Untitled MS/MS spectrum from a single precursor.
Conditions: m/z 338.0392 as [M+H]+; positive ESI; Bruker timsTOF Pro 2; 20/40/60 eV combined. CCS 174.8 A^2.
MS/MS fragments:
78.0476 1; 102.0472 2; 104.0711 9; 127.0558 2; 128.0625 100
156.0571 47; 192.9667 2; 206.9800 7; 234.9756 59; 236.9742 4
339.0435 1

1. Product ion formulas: 234.9756 C11H8BrO+, 206.9800 C10H8Br+, 156.0571 C11H8O+, 128.0625 C10H8+, 104.0711 C4H10NO2+
2. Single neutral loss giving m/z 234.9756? C4H9NO2
3. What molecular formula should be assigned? C15H16BrNO3
4. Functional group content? carboxylic acid; amide; benzene ring; aryl bromide
5. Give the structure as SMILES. CC(C(=O)O)N(C)C(=O)C1C2Cc3ccc(Br)cc3C21
